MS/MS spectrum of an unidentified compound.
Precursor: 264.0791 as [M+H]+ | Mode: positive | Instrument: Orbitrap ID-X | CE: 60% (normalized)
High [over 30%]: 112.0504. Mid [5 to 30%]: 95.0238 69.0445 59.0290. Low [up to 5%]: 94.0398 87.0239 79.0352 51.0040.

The [M+H]+ assignment implies a neutral mass of 264.0791 - 1.0073 = 263.0718 Da.
14 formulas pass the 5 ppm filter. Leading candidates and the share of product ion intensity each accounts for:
C9H11F2N3O4 +0.2 ppm, 100%
C7H14ClN7S -0.6 ppm, 20%
C12H13N3O2S -3.9 ppm, 87%
C12H10FN3O3 +4.6 ppm, 97%
C12H10FN3O3 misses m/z 51.0040; C9H11F2N3O4 gets it as CHF2+.
On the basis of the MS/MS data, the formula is C9H11F2N3O4 (+0.2 ppm; 5 rings and double bonds).
Working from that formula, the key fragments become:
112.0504 C4H6N3O+, loss of C5H6F2O3
95.0238 C4H3N2O+, loss of C5H9F2NO3
87.0239 C4H4FO+, loss of C5H8FN3O3
69.0445 C3H5N2+, loss of C6H7F2NO4
59.0290 C3H4F+, loss of C6H8FN3O4
Each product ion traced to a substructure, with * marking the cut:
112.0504 *n1ccc(N)nc1=O
95.0238 *c1ccn(*)c(=O)n1
Thus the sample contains gemcitabine (C9H11F2N3O4), drawn as Nc1ccn(C2OC(CO)C(O)C2(F)F)c(=O)n1.
Compound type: Nucleosides, nucleotides, and analogues > Pyrimidine nucleosides > Pyrimidine 2-deoxyribonucleosides
